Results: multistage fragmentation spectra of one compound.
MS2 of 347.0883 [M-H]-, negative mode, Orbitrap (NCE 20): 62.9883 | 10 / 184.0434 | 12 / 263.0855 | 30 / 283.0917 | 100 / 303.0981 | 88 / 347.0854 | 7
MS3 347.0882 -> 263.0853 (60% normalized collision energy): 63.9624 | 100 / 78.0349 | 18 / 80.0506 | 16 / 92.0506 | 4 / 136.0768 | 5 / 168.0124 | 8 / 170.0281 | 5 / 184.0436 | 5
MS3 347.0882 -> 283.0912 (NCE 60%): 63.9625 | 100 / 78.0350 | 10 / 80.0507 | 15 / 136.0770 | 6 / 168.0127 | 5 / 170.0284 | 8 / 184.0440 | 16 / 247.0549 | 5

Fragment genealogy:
C14H17F2N2O4S- -(CHFO2)-> C13H16FN2O2S-
Based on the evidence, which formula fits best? C14H18F2N2O4S. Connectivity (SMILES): CN(C)c1cccc(S(=O)(=O)N2CCC(F)(F)C(C(=O)O)C2)c1.
